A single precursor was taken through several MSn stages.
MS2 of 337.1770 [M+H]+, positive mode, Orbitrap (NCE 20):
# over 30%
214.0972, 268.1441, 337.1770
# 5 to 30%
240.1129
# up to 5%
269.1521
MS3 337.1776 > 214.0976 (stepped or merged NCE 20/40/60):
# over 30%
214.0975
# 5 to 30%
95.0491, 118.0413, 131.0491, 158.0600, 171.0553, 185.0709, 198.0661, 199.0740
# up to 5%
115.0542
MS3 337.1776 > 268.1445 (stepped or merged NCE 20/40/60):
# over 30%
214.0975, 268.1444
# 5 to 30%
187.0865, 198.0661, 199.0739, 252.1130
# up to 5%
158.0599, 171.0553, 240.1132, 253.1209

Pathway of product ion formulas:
C18H21N6O+ -(C6H9N3)-> C12H12N3O+
C18H21N6O+ -(C2H3N3)-> C16H18N3O+
1. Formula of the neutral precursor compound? C18H20N6O
2. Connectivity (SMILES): COc1ccccc1-c1ccc(N2CCC(n3ccnn3)CC2)nn1
3. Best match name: 3-(2-methoxyphenyl)-6-[4-(1H-1,2,3-triazol-1-yl)piperidin-1-yl]pyridazine
